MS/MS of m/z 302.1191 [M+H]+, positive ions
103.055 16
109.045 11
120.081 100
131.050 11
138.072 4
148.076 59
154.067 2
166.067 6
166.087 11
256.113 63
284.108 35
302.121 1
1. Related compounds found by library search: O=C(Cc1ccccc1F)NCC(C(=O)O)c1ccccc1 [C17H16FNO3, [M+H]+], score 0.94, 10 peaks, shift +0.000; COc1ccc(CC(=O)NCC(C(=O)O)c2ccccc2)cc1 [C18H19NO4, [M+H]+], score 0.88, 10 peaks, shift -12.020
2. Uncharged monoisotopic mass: 301.1114
3. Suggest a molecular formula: C17H16FNO3
4. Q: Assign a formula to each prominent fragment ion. 284.108 C17H15FNO2+, 256.113 C16H15FNO+, 166.087 C9H12NO2+, 166.067 C9H9FNO+, 138.072 C8H9FN+, 109.045 C7H6F+, 103.055 C8H7+
5. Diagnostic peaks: 109.045 = fluorobenzyl
6. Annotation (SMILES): N(CC(C(=O)O)c1ccccc1)C(=O)Cc1ccc(F)cc1
7. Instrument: Bruker timsTOF Pro 2
8. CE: 20 eV
9. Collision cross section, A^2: 164.2
